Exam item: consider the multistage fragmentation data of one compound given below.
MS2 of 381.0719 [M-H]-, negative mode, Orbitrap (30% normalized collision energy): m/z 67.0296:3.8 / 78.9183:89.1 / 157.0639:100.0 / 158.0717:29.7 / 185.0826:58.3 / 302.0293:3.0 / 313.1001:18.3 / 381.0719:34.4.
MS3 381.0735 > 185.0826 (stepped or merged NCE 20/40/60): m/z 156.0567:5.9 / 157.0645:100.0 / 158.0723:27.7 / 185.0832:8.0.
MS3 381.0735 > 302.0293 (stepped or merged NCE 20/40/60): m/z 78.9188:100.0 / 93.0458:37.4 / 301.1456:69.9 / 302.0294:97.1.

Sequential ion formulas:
C19H18BrN4- -(C9H9Br)-> C10H9N4-
C19H18BrN4- -(C5H5N)-> C14H13BrN3-
{"formula": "C19H19BrN4", "smiles": "c1ccc(C(NCC2(c3cccc(Br)c3)CC2)c2ncc[nH]2)cn1"}
